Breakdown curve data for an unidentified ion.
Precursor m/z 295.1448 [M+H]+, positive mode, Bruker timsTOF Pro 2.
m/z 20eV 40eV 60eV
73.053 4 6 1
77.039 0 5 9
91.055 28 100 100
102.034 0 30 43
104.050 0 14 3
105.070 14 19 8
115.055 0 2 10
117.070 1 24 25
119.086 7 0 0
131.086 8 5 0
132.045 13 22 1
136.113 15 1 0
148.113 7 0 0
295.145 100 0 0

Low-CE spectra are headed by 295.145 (C18H19N2O2+); high-CE spectra are headed by 91.055 (C7H7+).
Major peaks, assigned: 136.113 C9H14N+, 132.045 C8H6NO+, 117.070 C9H9+, 115.055 C9H7+, 105.070 C8H9+, 104.050 C7H6N+, 102.034 C7H4N+, 91.055 C7H7+. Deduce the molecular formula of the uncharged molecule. C18H18N2O2. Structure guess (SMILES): c1ccc(C#N)cc1OCC(=O)NCCCc1ccccc1. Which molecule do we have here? 2-(3-cyanophenoxy)-N-(3-phenylpropyl)acetamide.
